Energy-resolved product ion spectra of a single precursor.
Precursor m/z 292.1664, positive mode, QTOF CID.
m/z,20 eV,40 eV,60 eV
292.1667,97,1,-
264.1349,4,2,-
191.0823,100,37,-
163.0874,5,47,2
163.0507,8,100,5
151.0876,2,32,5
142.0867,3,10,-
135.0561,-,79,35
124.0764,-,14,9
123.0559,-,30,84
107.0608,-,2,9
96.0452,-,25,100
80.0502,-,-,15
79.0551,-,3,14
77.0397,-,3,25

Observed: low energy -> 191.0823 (C10H11N2O2+) base peak; high energy -> 96.0452 (C5H6NO+) base peak.
Question: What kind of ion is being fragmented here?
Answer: [M+H]+
Question: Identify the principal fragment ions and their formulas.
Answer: 191.0823 C10H11N2O2+, 163.0874 C9H11N2O+, 163.0507 C8H7N2O2+, 151.0876 C8H11N2O+, 135.0561 C7H7N2O+, 124.0764 C7H10NO+, 123.0559 C6H7N2O+, 96.0452 C5H6NO+
Question: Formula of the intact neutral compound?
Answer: C15H21N3O3
Question: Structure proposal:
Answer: O=C(Cn1cnc(C2CCC2)cc1=O)NCC1CCCO1
